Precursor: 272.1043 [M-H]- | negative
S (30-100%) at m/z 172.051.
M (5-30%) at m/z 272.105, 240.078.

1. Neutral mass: 273.1113
2. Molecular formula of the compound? C14H15N3O3
3. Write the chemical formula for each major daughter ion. 240.078 C13H10N3O2-, 172.051 C9H6N3O-
4. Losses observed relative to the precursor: CH4O (methanol) to 240.078
5. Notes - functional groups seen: ester; amide; methoxy; benzene ring; imidazole
6. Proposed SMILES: COC(=O)C1(C(=O)NCc2nc3ccccc3[nH]2)CC1
7. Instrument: Bruker timsTOF Pro 2
8. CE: 20 eV
9. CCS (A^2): 165.3
